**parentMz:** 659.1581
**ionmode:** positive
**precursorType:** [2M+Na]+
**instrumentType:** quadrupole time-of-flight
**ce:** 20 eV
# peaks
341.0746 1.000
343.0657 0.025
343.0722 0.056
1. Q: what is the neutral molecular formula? C13H16F2N2O3S
